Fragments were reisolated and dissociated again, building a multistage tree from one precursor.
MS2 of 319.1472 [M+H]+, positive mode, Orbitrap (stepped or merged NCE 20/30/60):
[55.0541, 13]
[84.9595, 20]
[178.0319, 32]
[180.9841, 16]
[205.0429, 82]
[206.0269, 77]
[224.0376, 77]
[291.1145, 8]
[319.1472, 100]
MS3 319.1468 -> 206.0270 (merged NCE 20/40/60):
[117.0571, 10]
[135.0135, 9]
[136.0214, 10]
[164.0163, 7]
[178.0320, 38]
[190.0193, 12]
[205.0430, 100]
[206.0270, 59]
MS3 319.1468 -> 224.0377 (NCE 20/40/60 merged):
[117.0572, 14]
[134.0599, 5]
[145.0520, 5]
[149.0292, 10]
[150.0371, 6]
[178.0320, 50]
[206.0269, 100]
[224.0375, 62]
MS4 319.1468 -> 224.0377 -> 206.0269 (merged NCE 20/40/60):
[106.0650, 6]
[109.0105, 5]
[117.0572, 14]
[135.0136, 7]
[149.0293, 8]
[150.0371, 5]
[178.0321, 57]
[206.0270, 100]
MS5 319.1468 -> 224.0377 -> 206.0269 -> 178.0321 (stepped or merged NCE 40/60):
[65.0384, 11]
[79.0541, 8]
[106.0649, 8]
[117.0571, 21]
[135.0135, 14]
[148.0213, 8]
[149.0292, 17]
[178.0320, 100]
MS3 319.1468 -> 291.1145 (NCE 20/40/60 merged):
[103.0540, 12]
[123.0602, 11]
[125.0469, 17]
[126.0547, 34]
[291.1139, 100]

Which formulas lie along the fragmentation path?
C17H23N2O2S+ -(C7H15N)-> C10H8NO2S+
C17H23N2O2S+ -(C2H4)-> C15H19N2O2S+
Empirical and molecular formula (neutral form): C17H22N2O2S
Structure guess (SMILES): Cc1sc2ccn(C)c(=O)c2c1C(=O)NC1CCCCCC1
Exam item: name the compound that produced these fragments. N-CYCLOHEPTYL-2,5-DIMETHYL-4-OXO-4H,5H-THIENO[3,2-C]PYRIDINE-3-CARBOXAMIDE
